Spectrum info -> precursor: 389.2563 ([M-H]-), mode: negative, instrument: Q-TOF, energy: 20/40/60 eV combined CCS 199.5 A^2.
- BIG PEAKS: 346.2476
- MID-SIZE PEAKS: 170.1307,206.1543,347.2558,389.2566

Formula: C21H34N4O3
Smiles: NC(=O)N1CCCC(CNC(=O)CNC(=O)CC23CC4CC(CC(C4)C2)C3)C1
